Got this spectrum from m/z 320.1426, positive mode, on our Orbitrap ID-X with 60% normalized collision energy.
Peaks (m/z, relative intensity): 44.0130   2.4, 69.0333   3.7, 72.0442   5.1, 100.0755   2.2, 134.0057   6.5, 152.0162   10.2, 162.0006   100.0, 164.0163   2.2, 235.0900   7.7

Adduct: [M+H]+. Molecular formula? C16H21N3O2S. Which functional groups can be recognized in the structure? amide; aniline nitrogen; benzene ring. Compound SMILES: CCN(CC)C(=O)c1cccc(NC(=S)NC(=O)C2CC2)c1.
